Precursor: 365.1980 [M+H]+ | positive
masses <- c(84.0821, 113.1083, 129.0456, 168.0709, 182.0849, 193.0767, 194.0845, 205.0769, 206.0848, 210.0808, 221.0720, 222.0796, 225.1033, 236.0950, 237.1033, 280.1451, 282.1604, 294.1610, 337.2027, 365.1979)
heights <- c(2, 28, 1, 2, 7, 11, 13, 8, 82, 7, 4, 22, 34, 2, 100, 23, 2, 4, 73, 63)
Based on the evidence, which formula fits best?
C21H24N4O2
Candidate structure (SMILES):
COc1ccc(-n2c(CN3CCCNC(=O)C3C)nc3ccccc32)cc1
State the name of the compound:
4-{[1-(4-methoxyphenyl)-1H-1,3-benzodiazol-2-yl]methyl}-3-methyl-1,4-diazepan-2-one
Which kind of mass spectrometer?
Bruker timsTOF Pro 2
Energy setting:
20/40/60 eV combined
Collision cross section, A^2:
187.3
